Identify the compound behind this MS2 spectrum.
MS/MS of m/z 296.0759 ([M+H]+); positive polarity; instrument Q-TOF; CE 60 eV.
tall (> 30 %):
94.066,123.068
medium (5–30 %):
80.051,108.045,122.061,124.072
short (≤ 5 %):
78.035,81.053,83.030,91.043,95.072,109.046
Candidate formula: C14H14FNO3S
Compound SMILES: Cn1ccc(CS(=O)(=O)Cc2ccccc2F)cc1=O
